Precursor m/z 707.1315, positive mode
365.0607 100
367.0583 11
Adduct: [2M+Na]+
Neutral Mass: 342.0708
Formula: C14H18N2O4S2
Instrument: Bruker timsTOF Pro 2
Collision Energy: 20 eV
Ccs: 240.7
